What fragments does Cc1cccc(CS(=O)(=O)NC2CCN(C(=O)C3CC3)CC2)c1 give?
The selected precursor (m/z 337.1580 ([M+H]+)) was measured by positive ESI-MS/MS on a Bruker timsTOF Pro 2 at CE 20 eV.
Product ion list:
m/z 105.071: 100 C8H9+
m/z 152.108: 8 C9H14NO+
m/z 167.118: 2 C9H15N2O+
m/z 269.133: 6 C13H21N2O2S+
m/z 273.196: 33
m/z 337.159: 24 C17H25N2O3S+
